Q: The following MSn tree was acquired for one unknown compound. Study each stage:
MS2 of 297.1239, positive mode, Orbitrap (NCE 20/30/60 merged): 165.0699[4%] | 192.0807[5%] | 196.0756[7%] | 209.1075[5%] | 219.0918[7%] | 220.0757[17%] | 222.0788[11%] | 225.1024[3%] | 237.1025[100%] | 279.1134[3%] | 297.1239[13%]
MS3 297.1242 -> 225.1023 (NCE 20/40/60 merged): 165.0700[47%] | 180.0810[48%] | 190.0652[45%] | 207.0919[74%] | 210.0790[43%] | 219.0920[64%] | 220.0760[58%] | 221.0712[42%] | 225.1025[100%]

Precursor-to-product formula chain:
C17H17N2O3+ -(C3H4O2)-> C14H13N2O+
Anyone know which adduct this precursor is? [M+H]+
Formula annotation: C17H16N2O3
What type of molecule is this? Organoheterocyclic compounds > Indoles and derivatives > Indolines
Give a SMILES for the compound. Cc1c[nH]c(C=C2C(=O)Nc3ccccc32)c1CCC(=O)O
